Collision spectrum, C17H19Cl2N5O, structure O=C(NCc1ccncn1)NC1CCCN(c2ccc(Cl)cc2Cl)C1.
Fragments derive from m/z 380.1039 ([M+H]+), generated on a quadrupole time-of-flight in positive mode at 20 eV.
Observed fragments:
mz=93.046 int=3 / mz=110.072 int=27 / mz=136.051 int=15 / mz=228.035 int=13 / mz=245.061 int=7 / mz=271.040 int=100
CCS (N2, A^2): 193.8
